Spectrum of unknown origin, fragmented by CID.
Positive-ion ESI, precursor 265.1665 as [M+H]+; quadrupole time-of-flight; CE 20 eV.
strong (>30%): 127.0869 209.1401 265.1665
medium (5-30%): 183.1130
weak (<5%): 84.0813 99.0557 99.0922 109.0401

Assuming [M+H]+, what neutral mass results? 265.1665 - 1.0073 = 264.1592 Da.
Formula: C13H20N4O2, +2.3 ppm, RDBE 6 (one of 7 candidates at 10 ppm).
Fragment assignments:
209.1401 C10H17N4O+, loss of C3H4O
127.0869 C6H11N2O+, loss of C7H10N2O
99.0922 C5H11N2+, loss of C8H10N2O2
Pieces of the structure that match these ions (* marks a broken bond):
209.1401 *N1CCCN(c2nc(C3CC3)no2)CC1
127.0869 *C(=O)N1CCCN(*)CC1
99.0922 *N1CCCN(*)CC1
This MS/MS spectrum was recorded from CCC(=O)N1CCCN(c2nc(C3CC3)no2)CC1, which has the formula C13H20N4O2.
Caveat: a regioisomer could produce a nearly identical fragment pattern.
